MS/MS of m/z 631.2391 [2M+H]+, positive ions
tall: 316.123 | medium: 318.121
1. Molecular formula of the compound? C15H17N5OS
2. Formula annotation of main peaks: 316.123 C15H18N5OS+
3. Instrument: Bruker timsTOF Pro 2
4. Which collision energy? 20 eV
5. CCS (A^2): 233.3
